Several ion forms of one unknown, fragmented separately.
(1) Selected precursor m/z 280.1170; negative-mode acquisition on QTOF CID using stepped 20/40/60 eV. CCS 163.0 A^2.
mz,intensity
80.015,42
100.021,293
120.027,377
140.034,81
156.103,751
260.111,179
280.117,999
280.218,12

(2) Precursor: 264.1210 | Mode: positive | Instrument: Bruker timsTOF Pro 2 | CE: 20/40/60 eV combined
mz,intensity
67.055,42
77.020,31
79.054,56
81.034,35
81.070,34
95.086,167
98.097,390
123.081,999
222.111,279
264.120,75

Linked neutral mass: 281.1243 from 280.1170 as [M-H]-, 281.1243 from 264.1210 as [M+H-H2O]+
Q: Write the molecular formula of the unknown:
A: C12H18F3NO3
Q: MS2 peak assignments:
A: from the [M+H-H2O]+ precursor, 222.111 C10H15F3NO+; 123.081 C8H11O+; 98.097 C6H12N+; 95.086 C7H11+; 79.054 C6H7+
Q: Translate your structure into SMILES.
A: O=C(O)CC1(NC(=O)CCC(F)(F)F)CCCCC1
